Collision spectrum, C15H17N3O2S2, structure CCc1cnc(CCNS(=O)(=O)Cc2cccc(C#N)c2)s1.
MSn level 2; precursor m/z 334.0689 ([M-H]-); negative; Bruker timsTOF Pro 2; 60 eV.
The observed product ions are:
116.051 100 C8H6N-
78.973 90 HNO2S-
124.022 79 C6H6NS-
64.970 57 HO2S-
110.007 42 C5H4NS-
63.962 28 O2S-
126.039 28 C6H8NS-
102.034 9 C7H4N-
